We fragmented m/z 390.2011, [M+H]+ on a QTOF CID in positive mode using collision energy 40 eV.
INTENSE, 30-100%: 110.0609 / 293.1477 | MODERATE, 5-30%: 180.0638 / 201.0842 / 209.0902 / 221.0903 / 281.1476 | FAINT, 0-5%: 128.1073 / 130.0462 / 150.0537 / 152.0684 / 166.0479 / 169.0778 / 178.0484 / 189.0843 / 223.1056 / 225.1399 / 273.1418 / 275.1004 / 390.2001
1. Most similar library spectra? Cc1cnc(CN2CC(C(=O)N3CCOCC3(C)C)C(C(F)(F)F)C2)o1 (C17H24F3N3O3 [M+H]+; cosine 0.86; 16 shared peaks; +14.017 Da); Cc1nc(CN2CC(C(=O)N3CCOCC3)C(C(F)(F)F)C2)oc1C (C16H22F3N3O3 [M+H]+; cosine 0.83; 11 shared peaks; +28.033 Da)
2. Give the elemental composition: C18H26F3N3O3
3. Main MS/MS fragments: 293.1477 C13H20F3N2O2+; 281.1476 C12H20F3N2O2+; 275.1004 C12H14F3N2O2+; 221.0903 C9H12F3N2O+; 209.0902 C8H12F3N2O+; 180.0638 C7H9F3NO+; 178.0484 C7H7F3NO+; 150.0537 C6H7F3N+
4. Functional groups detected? amide, tertiary amine, morpholine, pyrrolidine, trifluoromethyl
5. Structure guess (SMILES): N1(Cc2nc(C)c(C)o2)CC(C(=O)N2CCOCC2(C)C)C(C(F)(F)F)C1
